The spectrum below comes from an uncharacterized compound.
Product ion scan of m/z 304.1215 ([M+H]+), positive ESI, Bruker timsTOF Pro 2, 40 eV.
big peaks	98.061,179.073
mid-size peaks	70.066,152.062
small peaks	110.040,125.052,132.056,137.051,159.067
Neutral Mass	303.1132
Precursor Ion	C14H15FN5O2+
Fragments	179.073 C8H8FN4+; 137.051 C7H6FN2+; 98.061 C5H8NO+; 70.066 C4H8N+
Formula	C14H14FN5O2
Rdbe	10
Groups	amide, lactam, benzene ring, aryl fluoride
Smiles	O=C1CCCC(C(=O)Nc2ccc(-c3nc[nH]n3)cc2F)N1
